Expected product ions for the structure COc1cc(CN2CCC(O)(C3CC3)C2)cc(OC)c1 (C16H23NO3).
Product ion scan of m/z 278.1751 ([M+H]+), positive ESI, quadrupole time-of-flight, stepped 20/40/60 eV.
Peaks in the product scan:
big peaks: 151.076 260.165
mid-size peaks: 77.039 78.047 91.055 121.065 278.175
small peaks: 108.058
Collision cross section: 170.7
